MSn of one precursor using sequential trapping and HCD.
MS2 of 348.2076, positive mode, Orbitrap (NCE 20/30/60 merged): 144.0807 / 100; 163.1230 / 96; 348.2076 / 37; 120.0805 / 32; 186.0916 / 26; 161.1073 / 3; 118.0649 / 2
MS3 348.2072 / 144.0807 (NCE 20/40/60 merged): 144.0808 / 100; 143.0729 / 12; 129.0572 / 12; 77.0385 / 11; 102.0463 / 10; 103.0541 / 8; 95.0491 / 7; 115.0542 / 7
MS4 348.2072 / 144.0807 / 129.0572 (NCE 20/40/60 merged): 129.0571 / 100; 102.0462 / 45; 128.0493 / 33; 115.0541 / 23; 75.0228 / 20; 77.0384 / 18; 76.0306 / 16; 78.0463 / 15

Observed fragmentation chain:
C22H26N3O+, minus C12H16N2O gives C10H10N+, minus CH3 gives C9H7N+
Which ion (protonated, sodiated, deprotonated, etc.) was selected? [M+H]+. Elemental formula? C22H25N3O. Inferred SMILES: Cn1ccc2cc(CCC(=O)N3CCN(c4ccccc4)CC3)ccc21. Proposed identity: 3-(1-METHYL-1H-INDOL-5-YL)-1-(4-PHENYLPIPERAZIN-1-YL)PROPAN-1-ONE.
